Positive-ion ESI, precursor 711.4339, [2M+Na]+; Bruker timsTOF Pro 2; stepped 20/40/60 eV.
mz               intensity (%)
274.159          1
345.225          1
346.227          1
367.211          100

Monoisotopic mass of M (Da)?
344.2212
Elemental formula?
C19H28N4O2
